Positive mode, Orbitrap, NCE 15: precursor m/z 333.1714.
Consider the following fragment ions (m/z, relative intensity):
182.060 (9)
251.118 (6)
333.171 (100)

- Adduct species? [M+H]+
- Which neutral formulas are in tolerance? C20H20N4O (+1.2 ppm), C20H28S2 (+2.7 ppm), C9H23ClF2N8O (-3.1 ppm); 23 CHNOPSFCl formulas within 5 ppm
- What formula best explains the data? C20H20N4O
- List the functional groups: amide, benzene ring, pyridine, pyrrolidine, pyrazole
- Identify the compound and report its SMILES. Cc1cnn(C2CCN(C(=O)c3cncc(-c4ccccc4)c3)C2)c1
